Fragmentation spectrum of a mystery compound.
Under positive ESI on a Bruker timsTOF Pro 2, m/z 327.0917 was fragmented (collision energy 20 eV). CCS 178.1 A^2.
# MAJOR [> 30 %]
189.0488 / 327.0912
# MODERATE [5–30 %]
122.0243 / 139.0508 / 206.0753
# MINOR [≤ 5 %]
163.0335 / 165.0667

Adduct [M+H]+ -> M = 327.0917 - 1.0073 = 326.0844 Da
Of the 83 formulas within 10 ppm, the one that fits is C16H14N4O2S (+2.1 ppm, RDBE 12).
MS2 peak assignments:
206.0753 C10H12N3S+, loss of C6H3NO2
189.0488 C10H9N2S+, loss of C6H6N2O2
139.0508 C6H7N2O2+, loss of C10H8N2S
122.0243 C6H4NO2+, loss of C10H11N3S
Explained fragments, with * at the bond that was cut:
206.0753 *NC(C)c1nc(-c2cccnc2)cs1
189.0488 *C(C)c1nc(-c2cccnc2)cs1
139.0508 *NC(=O)c1ccncc1O
122.0243 *C(=O)c1ccncc1O
Conclusion: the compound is CC(NC(=O)c1ccncc1O)c1nc(-c2cccnc2)cs1, formula C16H14N4O2S.
